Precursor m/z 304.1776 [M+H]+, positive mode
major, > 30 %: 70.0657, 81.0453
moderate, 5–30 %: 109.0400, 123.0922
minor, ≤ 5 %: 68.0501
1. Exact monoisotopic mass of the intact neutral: 303.1695
2. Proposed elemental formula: C15H21N5O2
3. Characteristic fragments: 70.0657 = pyrrolinium (proline/pyrrolidine immonium)
4. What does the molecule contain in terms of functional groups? amide, pyrrolidine, pyrazole
5. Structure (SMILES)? Cc1nc(C2CCCN2C(=O)Cc2ccn(C(C)C)n2)no1
6. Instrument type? Bruker timsTOF Pro 2
7. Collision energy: 60 eV
8. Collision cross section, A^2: 173.9
